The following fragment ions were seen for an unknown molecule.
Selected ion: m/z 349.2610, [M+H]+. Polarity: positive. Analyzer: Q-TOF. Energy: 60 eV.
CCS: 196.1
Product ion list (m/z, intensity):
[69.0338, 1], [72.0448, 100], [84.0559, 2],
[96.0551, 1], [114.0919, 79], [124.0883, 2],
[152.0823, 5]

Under [M+H]+, neutral M equals 349.2610 - 1.0073 = 348.2537 Da.
Mass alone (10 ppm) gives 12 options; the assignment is C19H32N4O2, error +3.4 ppm, RDBE 6.
Top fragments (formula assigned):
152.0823 C7H10N3O+, loss of C12H23NO
114.0919 C6H12NO+, loss of C13H21N3O
72.0448 C3H6NO+, loss of C16H27N3O
Solution: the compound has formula C19H32N4O2 and SMILES CC(C)C1CCC(C(=O)Nc2ccn(CCCC(=O)N(C)C)n2)CC1.
